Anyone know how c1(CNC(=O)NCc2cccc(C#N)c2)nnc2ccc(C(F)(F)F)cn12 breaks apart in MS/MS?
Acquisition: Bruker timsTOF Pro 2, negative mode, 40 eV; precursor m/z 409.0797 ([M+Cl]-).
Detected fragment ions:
mz = 157.0419 166.0237 186.0279 234.0482
I(rel) = 0.082 0.095 1.000 0.024
CCS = 260.9
